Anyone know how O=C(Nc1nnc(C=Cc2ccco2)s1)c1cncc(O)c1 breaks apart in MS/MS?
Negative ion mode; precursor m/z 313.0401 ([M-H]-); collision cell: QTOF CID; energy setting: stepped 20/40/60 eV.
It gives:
strong (>30%): 162.031 313.040 [C14H9N4O3S-]
medium (5-30%): 94.029 [C5H4NO-] 119.025 [C6H3N2O-]
weak (<5%): 92.013 [C5H2NO-]
